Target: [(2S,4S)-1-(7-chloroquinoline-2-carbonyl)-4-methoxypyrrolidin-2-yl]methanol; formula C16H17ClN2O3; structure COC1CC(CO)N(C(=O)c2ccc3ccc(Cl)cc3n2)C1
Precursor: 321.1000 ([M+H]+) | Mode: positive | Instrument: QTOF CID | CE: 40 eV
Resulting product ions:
162.0112 999
114.0918 365
82.0654 267
80.0495 78
303.0905 52
190.0056 28
85.0652 27
67.0420 21
